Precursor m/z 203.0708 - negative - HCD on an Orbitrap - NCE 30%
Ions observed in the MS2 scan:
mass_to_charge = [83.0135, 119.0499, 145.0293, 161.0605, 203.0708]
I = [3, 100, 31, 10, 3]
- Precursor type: [M-H]-
- What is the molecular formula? C12H12O3
- Identify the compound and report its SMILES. CC(=O)C=C(O)C=Cc1ccc(O)cc1
